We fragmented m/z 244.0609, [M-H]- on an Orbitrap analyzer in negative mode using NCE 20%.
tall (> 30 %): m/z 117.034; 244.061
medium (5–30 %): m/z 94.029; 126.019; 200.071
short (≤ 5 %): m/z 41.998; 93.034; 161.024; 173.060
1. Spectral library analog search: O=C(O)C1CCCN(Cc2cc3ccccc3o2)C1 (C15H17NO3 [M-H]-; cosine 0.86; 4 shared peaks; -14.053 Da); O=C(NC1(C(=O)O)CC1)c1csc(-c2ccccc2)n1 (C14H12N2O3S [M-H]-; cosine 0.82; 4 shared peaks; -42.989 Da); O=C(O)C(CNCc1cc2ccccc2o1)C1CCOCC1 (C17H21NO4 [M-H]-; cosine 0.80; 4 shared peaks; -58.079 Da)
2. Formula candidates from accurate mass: C7H12N5O3P (+1.6 ppm), C11H13F2NOS (-1.7 ppm), C13H11NO4 (-2.6 ppm), C5H13ClFN5O3 (-3.7 ppm); 7 CHNOPSFCl formulas within 5 ppm
3. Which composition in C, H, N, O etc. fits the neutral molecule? C13H11NO4
4. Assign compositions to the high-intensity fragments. 200.071 C12H10NO2-; 126.019 C5H4NO3-; 117.034 C8H5O-; 94.029 C5H4NO-
5. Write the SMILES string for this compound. O=C(NC1(C(=O)O)CC1)c1cc2ccccc2o1
